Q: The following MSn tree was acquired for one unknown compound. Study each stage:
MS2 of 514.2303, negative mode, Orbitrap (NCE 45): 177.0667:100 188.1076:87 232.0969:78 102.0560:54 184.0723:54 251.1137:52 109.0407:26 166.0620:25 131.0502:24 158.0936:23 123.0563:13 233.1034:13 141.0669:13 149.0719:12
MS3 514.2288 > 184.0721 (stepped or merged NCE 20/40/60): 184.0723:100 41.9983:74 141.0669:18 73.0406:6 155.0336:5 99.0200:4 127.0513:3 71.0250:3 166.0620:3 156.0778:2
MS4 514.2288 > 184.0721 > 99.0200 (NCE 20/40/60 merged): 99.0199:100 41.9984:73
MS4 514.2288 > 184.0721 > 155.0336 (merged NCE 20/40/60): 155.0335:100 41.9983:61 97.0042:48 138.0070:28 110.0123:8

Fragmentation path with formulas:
C25H32N5O7- -(C18H22N2O4)-> C7H10N3O3- -(C4H7NO)-> C3H3N2O2-
C25H32N5O7- -(C18H22N2O4)-> C7H10N3O3- -(C2H5)-> C5H5N3O3-
Adduct: [M-H]-
Formula: C25H33N5O7
Smiles: O=C(CC(NC(=O)C(CO)NC(=O)C(CC)NC(=O)c1ccc[nH]1)c1ccccc1)NC(CC)C(=O)O
Name: Asterinin D
